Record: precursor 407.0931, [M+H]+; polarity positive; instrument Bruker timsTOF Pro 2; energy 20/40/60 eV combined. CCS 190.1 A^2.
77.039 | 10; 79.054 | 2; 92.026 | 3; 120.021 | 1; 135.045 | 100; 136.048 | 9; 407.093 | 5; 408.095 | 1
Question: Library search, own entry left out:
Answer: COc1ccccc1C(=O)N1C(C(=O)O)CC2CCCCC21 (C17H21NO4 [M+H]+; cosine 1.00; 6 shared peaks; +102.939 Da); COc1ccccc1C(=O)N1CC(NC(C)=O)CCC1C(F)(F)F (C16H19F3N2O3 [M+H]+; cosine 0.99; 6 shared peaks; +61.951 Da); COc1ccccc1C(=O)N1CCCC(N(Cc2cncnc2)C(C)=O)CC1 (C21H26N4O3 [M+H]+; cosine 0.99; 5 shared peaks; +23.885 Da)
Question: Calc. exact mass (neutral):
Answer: 406.0851
Question: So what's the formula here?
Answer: C20H20Cl2N2O3
Question: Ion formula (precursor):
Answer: C20H21Cl2N2O3+
Question: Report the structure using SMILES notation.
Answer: COc1ccccc1C(=O)N1CCCN(C(=O)c2cc(Cl)cc(Cl)c2)CC1
